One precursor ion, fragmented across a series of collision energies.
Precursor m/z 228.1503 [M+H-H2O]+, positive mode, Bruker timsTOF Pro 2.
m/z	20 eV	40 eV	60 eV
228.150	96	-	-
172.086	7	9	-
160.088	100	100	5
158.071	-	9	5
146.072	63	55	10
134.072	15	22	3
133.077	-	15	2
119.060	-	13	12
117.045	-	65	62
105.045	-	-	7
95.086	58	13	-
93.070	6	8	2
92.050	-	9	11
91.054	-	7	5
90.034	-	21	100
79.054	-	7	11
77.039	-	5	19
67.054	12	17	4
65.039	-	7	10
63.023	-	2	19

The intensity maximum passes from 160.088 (C9H10N3+) at low energy to 90.034 (C6H4N+) at high energy.
fragments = 160.088 C9H10N3+, 146.072 C8H8N3+, 134.072 C7H8N3+, 133.077 C8H9N2+, 119.060 C7H7N2+, 117.045 C7H5N2+, 95.086 C7H11+, 92.050 C6H6N+
formula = C14H19N3O
smiles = Cc1ccc(N2CCCC(C)(O)CC2)nc1C#N
